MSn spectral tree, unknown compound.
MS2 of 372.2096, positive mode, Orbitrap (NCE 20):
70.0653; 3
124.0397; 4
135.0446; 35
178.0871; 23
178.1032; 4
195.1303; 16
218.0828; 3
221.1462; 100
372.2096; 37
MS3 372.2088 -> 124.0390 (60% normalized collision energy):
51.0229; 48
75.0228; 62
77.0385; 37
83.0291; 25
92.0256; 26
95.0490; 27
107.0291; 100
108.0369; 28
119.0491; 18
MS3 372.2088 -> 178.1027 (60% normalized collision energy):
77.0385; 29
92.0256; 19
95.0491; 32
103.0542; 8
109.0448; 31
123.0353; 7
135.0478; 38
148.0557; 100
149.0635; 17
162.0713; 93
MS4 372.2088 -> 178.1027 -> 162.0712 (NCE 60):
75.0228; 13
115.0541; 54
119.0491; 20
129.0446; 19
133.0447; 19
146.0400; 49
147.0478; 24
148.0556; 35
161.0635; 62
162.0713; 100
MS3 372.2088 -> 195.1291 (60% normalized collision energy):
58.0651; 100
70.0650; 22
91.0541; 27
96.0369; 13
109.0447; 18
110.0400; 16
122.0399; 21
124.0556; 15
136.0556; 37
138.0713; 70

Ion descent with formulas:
C21H27FN3O2+ -(C10H14N2O2)-> C11H13FN+ -(CH4)-> C10H9FN+
C21H27FN3O2+ -(C10H11NO2)-> C11H16FN2+
1. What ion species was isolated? [M+H]+
2. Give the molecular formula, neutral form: C21H26FN3O2
3. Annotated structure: COc1ccccc1C(=O)NC(C)c1cc(F)ccc1N1CCN(C)CC1
